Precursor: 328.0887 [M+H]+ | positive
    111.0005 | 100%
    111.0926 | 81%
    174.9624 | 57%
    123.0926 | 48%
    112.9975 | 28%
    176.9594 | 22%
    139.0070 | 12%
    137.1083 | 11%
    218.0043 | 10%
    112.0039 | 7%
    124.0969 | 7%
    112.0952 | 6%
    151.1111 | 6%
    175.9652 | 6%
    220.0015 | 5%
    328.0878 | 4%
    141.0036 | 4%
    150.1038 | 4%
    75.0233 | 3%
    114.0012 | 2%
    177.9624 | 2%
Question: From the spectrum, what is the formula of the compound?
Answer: C14H18ClN3O2S
Question: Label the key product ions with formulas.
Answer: 218.0043 C8H9ClNO2S+, 174.9624 C6H4ClO2S+, 137.1083 C8H13N2+, 123.0926 C7H11N2+, 111.0926 C6H11N2+
Question: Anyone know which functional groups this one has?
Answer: sulfonamide, benzene ring, pyrazole, aryl chloride
Question: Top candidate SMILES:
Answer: Cc1nn(CCNS(=O)(=O)c2ccc(Cl)cc2)c(C)c1C
Question: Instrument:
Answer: Bruker timsTOF Pro 2
Question: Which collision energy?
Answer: 40 eV
Question: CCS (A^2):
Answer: 173.5
